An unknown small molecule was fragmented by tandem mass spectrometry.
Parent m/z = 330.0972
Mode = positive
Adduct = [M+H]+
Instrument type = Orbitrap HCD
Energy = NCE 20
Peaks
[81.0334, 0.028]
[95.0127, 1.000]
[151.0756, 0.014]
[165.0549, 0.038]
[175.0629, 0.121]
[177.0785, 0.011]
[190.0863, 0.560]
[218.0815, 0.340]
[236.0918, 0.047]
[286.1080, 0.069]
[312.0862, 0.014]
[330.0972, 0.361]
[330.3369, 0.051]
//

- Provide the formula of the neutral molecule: C17H15NO6
- Give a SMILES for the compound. COc1cc(-c2cc(COC(=O)c3ccco3)no2)ccc1OC
